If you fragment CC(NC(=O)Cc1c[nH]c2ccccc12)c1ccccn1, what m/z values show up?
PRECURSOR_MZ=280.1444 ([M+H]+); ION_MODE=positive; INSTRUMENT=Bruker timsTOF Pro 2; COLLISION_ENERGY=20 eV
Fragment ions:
<peakList>
<ion m_z="123.092" int="1000" annotation="C7H11N2+"/>
<ion m_z="280.145" int="889" annotation="C17H18N3O+"/>
<ion m_z="106.065" int="625" annotation="C7H8N+"/>
<ion m_z="130.066" int="429" annotation="C9H8N+"/>
<ion m_z="158.061" int="312" annotation="C10H8NO+"/>
<ion m_z="262.134" int="238" annotation="C17H16N3+"/>
<ion m_z="235.124" int="75"/>
<ion m_z="175.087" int="22" annotation="C10H11N2O+"/>
</peakList>
Ion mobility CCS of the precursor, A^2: 164.5
